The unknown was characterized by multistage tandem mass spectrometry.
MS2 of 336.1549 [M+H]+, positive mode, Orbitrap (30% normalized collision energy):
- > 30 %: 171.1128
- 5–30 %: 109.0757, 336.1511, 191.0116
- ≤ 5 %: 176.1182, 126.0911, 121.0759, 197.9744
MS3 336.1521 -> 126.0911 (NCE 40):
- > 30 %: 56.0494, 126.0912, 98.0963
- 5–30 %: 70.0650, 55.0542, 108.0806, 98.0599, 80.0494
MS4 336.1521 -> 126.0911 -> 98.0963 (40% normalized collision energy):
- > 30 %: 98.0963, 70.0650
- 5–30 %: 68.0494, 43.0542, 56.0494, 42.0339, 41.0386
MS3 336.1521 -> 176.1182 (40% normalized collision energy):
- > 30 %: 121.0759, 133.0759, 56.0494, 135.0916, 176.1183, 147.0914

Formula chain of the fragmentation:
C16H22N3O5+ -(C9H10N2O4)-> C7H12NO+ -(CO)-> C6H12N+
{"formula": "C16H21N3O5", "smiles": "CC(C(=O)Nc1ccc2c(c1)OCO2)N1CCCC(O)(C(N)=O)C1"}
